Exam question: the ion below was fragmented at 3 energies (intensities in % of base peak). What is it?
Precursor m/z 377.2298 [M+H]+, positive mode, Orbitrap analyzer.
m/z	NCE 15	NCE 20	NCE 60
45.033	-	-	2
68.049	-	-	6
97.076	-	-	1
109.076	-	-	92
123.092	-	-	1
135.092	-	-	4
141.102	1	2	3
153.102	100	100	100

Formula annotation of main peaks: 153.102 C8H13N2O+, 109.076 C6H9N2+. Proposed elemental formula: C18H28N6O3. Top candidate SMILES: Cc1nn(CCO)c(C)c1CNC1CCN(c2cc(=O)n(C)c(=O)n2C)C1.
